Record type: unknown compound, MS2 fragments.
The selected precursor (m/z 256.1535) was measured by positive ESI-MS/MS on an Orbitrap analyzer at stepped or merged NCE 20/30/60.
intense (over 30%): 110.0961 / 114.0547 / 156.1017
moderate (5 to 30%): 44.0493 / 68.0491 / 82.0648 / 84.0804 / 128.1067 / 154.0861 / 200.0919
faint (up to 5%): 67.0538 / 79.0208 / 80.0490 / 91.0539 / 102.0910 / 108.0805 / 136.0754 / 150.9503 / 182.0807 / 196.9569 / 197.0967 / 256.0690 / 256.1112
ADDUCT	[M+H]+
FORMULA	C13H21NO4
SMILES	C=CCC1(C(=O)O)CCCN1C(=O)OC(C)(C)C
